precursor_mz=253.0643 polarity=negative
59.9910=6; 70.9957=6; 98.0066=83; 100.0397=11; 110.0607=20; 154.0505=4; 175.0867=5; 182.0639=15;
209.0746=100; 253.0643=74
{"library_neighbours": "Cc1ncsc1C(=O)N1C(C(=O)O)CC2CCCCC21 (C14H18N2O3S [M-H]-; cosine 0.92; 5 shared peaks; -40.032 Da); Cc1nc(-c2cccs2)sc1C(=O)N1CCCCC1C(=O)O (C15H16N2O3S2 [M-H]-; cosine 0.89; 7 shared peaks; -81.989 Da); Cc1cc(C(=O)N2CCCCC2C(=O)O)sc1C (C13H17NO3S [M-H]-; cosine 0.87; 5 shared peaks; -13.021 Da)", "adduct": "[M-H]-", "neutral_mass": "254.0725", "candidate_formulas": "C8H12F2N2O5 (+0.6 ppm), C9H16FO5P (-1.4 ppm), C11H14N2O3S (-3.7 ppm), C9H8F2N6O (-4.7 ppm); 12 CHNOPSFCl formulas within 5 ppm", "formula": "C11H14N2O3S", "precursor_ion": "C11H13N2O3S-", "smiles": "s1cnc(C)c1C(=O)N1CCCCC1C(=O)O", "instrument": "Orbitrap ID-X", "collision_energy": "NCE 20%"}
